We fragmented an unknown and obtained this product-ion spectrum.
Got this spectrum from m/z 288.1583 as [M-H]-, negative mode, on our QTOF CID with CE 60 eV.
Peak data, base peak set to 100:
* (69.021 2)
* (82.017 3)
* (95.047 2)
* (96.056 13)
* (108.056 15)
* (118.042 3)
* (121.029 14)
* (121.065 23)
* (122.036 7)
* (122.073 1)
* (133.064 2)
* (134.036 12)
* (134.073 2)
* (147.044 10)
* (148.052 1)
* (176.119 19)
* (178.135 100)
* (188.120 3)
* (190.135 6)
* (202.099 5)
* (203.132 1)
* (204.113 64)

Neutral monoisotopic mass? 289.1651
Interpret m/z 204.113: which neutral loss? C2H4N4
From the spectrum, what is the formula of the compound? C13H19N7O
Any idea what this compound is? N-(5-cycloheptyl-1H-pyrazol-3-yl)-2-(1H-1,2,3,4-tetrazol-1-yl)acetamide
Give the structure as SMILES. O=C(Cn1cnnn1)Nc1cc(C2CCCCCC2)[nH]n1
